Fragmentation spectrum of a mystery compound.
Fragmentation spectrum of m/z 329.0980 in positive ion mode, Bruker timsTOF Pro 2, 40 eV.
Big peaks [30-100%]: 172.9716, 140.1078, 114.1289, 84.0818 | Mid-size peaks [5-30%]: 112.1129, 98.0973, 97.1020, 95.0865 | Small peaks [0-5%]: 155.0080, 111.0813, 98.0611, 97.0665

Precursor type [M+H]+; M(neutral) = 329.0980 - 1.0073 = 328.0907 Da.
The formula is C13H21BrN4O (+2.6 ppm, RDBE 5).
Proposed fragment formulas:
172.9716 C5H6BrN2+, loss of C8H16N2O
140.1078 C8H14NO+, loss of C5H8BrN3
114.1289 C7H16N+, loss of C6H6BrN3O
98.0973 C6H12N+, loss of C7H10BrN3O
84.0818 C5H10N+, loss of C8H12BrN3O
Substructure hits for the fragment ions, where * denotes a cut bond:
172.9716 *Cc1nn(C)cc1Br
140.1078 *C(=O)N1CCCC(C)CC1
114.1289 *N1CCCC(C)CC1
98.0973 *C1CCCN(*)CC1
What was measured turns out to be CC1CCCN(C(=O)NCc2nn(C)cc2Br)CC1, i.e. C13H21BrN4O.
